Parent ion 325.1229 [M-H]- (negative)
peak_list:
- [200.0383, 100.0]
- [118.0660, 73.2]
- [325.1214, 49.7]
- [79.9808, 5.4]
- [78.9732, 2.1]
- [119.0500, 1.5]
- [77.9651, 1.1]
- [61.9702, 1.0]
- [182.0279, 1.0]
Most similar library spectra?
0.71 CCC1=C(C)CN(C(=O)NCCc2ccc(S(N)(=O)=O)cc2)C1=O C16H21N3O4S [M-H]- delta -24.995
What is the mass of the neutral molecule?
326.1300
Candidate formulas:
C13H16F2N6O2 (-0.3 ppm), C15H22N2O4S (+0.5 ppm), C13H24FO6P (+2.2 ppm), C8H19F5N6S (-3.2 ppm), C16H23FN2S2 (+4.6 ppm); 27 CHNOPSFCl formulas within 5 ppm
Anyone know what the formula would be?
C15H22N2O4S
What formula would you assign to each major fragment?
200.0383 C8H10NO3S-, 79.9808 H2NO2S-
Compound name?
Hydroxyhexamide
Which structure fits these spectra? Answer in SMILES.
CC(O)c1ccc(S(=O)(=O)NC(=O)NC2CCCCC2)cc1
MS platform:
Orbitrap ID-X
Collision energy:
stepped or merged NCE 20/30/60
